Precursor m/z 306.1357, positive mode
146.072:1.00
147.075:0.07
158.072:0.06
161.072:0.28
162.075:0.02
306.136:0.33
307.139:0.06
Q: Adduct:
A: [M+H]+
Q: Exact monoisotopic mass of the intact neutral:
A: 305.1277
Q: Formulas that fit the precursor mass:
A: C10H21F2NO7 (-0.6 ppm), C17H15N5O (+2.5 ppm), C7H21F2N7S2 (+5.3 ppm); 29 CHNOPSFCl formulas within 10 ppm
Q: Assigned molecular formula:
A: C17H15N5O
Q: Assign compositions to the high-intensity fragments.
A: 161.072 C9H9N2O+; 158.072 C9H8N3+; 146.072 C8H8N3+
Q: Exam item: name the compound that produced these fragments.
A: 6-{[(1-phenyl-1H-1,2,4-triazol-5-yl)methyl]amino}-2,3-dihydro-1H-isoindol-1-one
Q: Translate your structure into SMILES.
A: O=C1NCc2ccc(NCc3ncnn3-c3ccccc3)cc21
Q: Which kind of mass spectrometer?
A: Bruker timsTOF Pro 2
Q: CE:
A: 20 eV
Q: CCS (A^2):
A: 172.1
